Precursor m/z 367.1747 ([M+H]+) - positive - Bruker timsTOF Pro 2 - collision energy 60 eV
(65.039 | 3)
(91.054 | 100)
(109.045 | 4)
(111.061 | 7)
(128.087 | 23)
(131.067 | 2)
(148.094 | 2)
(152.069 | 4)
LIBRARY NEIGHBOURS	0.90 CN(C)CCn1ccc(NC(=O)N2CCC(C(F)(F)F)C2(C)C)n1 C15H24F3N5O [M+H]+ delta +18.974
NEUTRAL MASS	366.1667
FORMULA	C18H21F3N4O
PRECURSOR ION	C18H22F3N4O+
FRAGMENTS	128.087 C7H11FN+, 111.061 C7H8F+, 91.054 C7H7+
DIAGNOSTIC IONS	91.054 = benzyl/tropylium
SMILES	CC1(C)C(C(F)(F)F)CCN1C(=O)Nc1ccn(Cc2ccccc2)n1
